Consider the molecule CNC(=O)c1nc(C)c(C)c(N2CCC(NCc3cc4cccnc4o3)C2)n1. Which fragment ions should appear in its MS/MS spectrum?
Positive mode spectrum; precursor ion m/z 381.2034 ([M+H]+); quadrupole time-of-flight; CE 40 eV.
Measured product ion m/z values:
```
104.050 ... 3 <C7H6N+>
132.045 ... 100 <C8H6NO+>
174.103 ... 5 <C10H12N3+>
205.109 ... 5 <C10H13N4O+>
221.131 ... 4
233.140 ... 6 <C12H17N4O+>
248.152 ... 3 <C12H18N5O+>
381.203 ... 3 <C20H25N6O2+>
```
CCS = 185.1
